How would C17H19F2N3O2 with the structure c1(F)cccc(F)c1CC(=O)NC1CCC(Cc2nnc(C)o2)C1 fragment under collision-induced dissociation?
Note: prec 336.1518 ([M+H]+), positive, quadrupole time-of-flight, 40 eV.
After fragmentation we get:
| m/z | rel. int. |
|---|---|
| 165.1028 | 100 |
| 127.0358 | 49 |
| 99.0555 | 38 |
| 67.0545 | 13 |
| 182.1295 | 13 |
| 172.0575 | 7 |
| 140.1183 | 7 |
| 123.0916 | 4 |
| 81.0699 | 3 |
